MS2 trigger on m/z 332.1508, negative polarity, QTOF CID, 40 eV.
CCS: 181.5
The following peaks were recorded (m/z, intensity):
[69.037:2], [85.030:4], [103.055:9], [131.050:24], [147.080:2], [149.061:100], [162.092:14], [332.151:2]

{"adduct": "[M-H]-", "formula": "C18H23NO5", "smiles": "CC1CN(C(=O)CCc2ccc(C(=O)O)cc2)CC2(CCOC2)O1"}
